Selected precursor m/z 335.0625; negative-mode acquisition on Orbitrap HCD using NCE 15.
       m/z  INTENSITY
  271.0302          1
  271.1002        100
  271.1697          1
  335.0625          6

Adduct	[M-H]-
Formula	C14H13FN4O3S
Fragments	271.1002 C14H12FN4O-
Smiles	CN1c2ccc(NC(=O)c3cncc(F)c3)cc2N(C)S1(=O)=O
